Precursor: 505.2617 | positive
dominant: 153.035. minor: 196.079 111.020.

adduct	[2M+H]+
neutral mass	252.1274
formula	C13H17FN2O2
precursor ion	C26H35F2N4O4+
instrument	Bruker timsTOF Pro 2
collision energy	60 eV
ccs	217.6
